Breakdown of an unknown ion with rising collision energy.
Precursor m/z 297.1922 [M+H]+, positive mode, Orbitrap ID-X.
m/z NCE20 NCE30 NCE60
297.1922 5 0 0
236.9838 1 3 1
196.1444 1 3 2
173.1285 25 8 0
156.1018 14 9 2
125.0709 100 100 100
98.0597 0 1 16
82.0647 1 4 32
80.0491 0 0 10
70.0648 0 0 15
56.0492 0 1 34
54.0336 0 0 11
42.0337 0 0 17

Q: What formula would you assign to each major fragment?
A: 173.1285 C8H17N2O2+; 156.1018 C8H14NO2+; 125.0709 C6H9N2O+; 98.0597 C5H8NO+; 82.0647 C5H8N+; 80.0491 C5H6N+; 70.0648 C4H8N+; 56.0492 C3H6N+
Q: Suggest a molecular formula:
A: C14H24N4O3
Q: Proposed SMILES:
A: CON1CCC(CC(=O)NC(C)c2nn(C)cc2O)CC1
